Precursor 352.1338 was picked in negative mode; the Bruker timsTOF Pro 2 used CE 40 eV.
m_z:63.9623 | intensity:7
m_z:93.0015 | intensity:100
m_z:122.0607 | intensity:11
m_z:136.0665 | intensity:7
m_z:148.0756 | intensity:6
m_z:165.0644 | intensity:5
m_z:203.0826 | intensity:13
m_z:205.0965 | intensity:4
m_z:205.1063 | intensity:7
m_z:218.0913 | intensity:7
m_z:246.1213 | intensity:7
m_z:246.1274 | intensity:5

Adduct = [M-H]-
Candidate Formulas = C14H17F2N7O2 (-0.3 ppm), C16H23N3O4S (+0.4 ppm), C13H24FN3O5S (-2.8 ppm), C8H23Cl2F2N9 (-3.1 ppm), C11H23F4N3O3S (+4.1 ppm); 66 CHNOPSFCl formulas within 10 ppm
Formula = C16H23N3O4S
Fragments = 205.0965 C11H13N2O2-; 203.0826 C11H11N2O2-; 122.0607 C7H8NO-; 93.0015 C2H5O2S-; 63.9623 O2S-
Smiles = CCc1cc(C(=O)NC2C3CC2N(CCS(C)(=O)=O)C3)cc(=O)[nH]1
